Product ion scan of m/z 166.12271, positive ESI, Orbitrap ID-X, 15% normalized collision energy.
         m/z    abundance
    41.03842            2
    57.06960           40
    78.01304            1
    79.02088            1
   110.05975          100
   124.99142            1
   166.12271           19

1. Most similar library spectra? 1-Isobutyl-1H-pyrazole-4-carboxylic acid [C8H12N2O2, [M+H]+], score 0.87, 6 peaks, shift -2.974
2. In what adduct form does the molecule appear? [M+H]+
3. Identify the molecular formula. C10H15NO
4. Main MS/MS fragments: 110.05975 C6H8NO+; 57.06960 C4H9+
5. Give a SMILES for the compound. C(C)(C)COc1ccccc1N
6. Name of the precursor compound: 2-(2-methylpropoxy)aniline
